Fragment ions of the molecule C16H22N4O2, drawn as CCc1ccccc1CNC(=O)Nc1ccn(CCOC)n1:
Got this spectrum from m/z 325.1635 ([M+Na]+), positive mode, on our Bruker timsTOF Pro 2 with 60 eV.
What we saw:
strong (>30%): 117.060 118.066 119.061 174.064
medium (5-30%): 77.036 90.046 91.056 92.050 94.065 95.068 119.059 174.068
Collision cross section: 250.4
